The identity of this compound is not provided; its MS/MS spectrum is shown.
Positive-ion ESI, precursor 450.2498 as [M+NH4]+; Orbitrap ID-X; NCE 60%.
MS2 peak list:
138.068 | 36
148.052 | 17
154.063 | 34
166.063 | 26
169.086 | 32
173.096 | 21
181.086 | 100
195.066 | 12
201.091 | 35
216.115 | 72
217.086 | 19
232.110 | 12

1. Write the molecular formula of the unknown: C24H32O7
2. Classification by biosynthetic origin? Shikimates and Phenylpropanoids; Lignans
3. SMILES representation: COc1cc(C2OC(c3cc(OC)c(OC)c(OC)c3)C(C)C2C)cc(OC)c1OC
4. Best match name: (2R,3R,4R,5R)-3,4-dimethyl-2,5-bis(3,4,5-trimethoxyphenyl)oxolane
